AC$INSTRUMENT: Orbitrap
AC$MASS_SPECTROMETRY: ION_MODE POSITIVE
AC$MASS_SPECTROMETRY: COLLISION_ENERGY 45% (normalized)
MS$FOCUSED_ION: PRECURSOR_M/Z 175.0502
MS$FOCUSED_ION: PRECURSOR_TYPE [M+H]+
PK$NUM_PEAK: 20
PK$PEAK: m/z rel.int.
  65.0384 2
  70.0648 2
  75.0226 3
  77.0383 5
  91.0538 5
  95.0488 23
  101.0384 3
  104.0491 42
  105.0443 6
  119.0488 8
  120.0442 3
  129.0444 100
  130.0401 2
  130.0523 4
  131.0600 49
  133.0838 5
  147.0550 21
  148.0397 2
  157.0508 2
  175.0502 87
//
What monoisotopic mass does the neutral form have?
174.0429
Any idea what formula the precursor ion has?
C9H7N2O2+
What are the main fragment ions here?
147.0550 C8H7N2O+; 131.0600 C8H7N2+; 130.0523 C8H6N2+; 129.0444 C8H5N2+; 77.0383 C6H5+
Which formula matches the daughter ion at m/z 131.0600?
C8H7N2+
Which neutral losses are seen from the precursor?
CO (carbon monoxide) to 147.0550; CO2 (carbon dioxide) to 131.0600; CH2O2 (formic acid (or H2O + CO)) to 129.0444
Are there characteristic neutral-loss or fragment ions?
77.0383 = phenyl
Top-ranked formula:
C9H6N2O2
double_bond_equivalents:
8
Functional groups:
carboxylic acid; benzene ring
What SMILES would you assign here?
O=C(O)c1ccc2nccnc2c1
Compound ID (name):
Quinoxaline-6-carboxylic acid
